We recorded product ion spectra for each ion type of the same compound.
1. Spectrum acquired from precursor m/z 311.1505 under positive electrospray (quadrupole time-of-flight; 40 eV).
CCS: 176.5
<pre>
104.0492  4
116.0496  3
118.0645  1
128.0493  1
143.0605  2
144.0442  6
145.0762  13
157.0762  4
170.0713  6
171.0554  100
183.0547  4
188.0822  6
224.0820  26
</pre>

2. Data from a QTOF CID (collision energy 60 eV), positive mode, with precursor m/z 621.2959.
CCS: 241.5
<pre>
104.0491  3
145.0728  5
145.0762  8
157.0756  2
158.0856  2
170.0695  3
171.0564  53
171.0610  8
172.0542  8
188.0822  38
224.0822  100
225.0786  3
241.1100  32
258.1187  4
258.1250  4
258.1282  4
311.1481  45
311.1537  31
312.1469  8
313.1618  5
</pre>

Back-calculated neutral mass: 310.1432 from 311.1505 as [M+H]+, 310.1443 from 621.2959 as [2M+H]+.
{"formula": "C17H18N4O2", "fragments": "from the [2M+H]+ precursor, 241.1100 C13H13N4O+; 224.0822 C13H10N3O+; 188.0822 C10H10N3O+; 171.0564 C10H7N2O+; 145.0762 C9H9N2+", "smiles": "N#CCCn1ncc(C(=O)NC2CC(O)C2)c1-c1ccccc1", "name": "1-(2-cyanoethyl)-5-phenyl-N-[(1r,3r)-3-hydroxycyclobutyl]-1H-pyrazole-4-carboxamide"}
